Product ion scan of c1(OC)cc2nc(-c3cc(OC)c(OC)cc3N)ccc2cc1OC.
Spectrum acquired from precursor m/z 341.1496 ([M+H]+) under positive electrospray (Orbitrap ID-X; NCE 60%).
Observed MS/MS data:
strong (>30%): 297.1233 [C17H17N2O3+] 325.1181 [C18H17N2O4+]
medium (5-30%): 174.0922 217.0985 253.0969 268.1199 [C16H16N2O2+] 281.0921 [C16H13N2O3+] 282.0993 [C16H14N2O3+] 283.1074 [C16H15N2O3+] 295.1076 [C17H15N2O3+] 309.0870 309.1237 [C18H17N2O3+] 310.0956 [C17H14N2O4+]
weak (<5%): 296.1155 [C17H16N2O3+] 307.1077 [C18H15N2O3+] 311.1027 [C17H15N2O4+]
